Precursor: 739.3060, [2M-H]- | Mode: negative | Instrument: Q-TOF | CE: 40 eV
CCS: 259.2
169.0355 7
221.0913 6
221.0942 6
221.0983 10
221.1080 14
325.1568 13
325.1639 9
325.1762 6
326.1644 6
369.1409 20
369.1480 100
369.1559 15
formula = C17H26N2O5S
smiles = COC1CC(CN(C)S(=O)(=O)c2cc(C(=O)O)c(C)cc2C)N(C)C1
